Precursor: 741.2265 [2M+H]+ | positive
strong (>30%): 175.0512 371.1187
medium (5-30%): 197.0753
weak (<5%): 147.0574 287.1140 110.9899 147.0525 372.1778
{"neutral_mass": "370.1100", "formula": "C18H18N4O3S", "fragments": "287.1140 C14H15N4O3+; 197.0753 C9H13N2OS+; 110.9899 C5H3OS+", "groups": "amide; nitrile; pyridine; piperazine; thiophene", "smiles": "Cc1ccn(CC(=O)N2CCN(C(=O)c3cccs3)CC2)c(=O)c1C#N", "instrument": "Bruker timsTOF Pro 2", "collision_energy": "40 eV", "ccs": "250.2"}
